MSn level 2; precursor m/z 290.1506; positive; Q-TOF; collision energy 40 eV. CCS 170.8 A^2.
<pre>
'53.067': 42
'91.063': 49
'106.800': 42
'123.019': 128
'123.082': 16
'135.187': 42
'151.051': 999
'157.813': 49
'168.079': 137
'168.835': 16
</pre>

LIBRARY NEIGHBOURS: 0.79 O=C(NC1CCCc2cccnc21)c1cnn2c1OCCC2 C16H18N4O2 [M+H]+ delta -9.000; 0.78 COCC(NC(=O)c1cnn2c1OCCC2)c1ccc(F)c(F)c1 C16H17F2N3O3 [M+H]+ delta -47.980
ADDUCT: [M+H-NH3]+
FORMULA: C15H22N4O3
SMILES: C1(CC(N)=O)(NC(=O)c2cnn3c2OCCC3)CCCCC1
